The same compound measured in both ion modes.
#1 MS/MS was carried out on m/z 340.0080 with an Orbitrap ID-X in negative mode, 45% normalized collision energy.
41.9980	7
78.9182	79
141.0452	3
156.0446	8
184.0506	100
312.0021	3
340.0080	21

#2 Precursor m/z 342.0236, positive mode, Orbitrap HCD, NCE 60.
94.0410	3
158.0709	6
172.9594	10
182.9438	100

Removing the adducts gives 341.0153 from 340.0080 as [M-H]-; 341.0163 from 342.0236 as [M+H]+.
formula	C16H12BrN3O
fragments	from the [M-H]- precursor, 184.0506 C10H6N3O-; 78.9182 Br-; 41.9980 CNO-
smiles	O=C(Nc1ccc(-c2ccn[nH]2)cc1)c1ccc(Br)cc1
